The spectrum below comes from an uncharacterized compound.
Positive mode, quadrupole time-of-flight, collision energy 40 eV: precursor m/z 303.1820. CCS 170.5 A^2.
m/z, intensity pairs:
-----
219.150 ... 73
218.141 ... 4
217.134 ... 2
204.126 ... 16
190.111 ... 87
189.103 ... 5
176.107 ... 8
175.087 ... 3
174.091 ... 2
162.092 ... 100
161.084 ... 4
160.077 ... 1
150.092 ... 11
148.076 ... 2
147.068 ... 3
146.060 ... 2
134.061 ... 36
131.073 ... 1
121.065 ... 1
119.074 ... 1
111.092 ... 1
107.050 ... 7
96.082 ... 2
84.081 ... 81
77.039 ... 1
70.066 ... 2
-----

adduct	[M+H]+
formula	C16H22N4O2
smiles	N1(C(C)c2nnc(C)o2)CCN(c2cccc(OC)c2)CC1
name	1-(3-methoxyphenyl)-4-[1-(5-methyl-1,3,4-oxadiazol-2-yl)ethyl]piperazine
